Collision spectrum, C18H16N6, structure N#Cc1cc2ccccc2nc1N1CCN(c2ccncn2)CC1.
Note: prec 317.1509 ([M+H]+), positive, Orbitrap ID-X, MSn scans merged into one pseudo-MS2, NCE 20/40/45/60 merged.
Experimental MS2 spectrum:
mz_values = [52.018, 68.049, 69.045, 78.034, 95.060, 122.071, 128.049, 153.045, 169.076, 171.055, 195.066, 195.092, 196.087, 222.103, 223.098, 317.151]
intensity_values = [10, 8, 12, 6, 29, 60, 5, 32, 4, 14, 4, 5, 27, 100, 13, 57]
